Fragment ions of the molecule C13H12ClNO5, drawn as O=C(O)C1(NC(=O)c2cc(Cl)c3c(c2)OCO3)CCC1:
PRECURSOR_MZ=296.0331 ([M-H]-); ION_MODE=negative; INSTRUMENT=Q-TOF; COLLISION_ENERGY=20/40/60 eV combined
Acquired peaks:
89.003 13 C6HO- | 91.019 2 C6H3O- | 117.023 4 C7H3NO- | 124.980 47 C6H2ClO- | 145.017 3 C8H3NO2- | 154.990 26 C7H4ClO2- | 158.025 6 | 186.055 10 C11H8NO2- | 208.988 3 C9H4ClNO3- | 224.012 62 C10H7ClNO3- | 252.043 44 C12H11ClNO3- | 268.002 23 C11H7ClNO5- | 296.033 100 C13H11ClNO5-
CCS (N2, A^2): 170.7
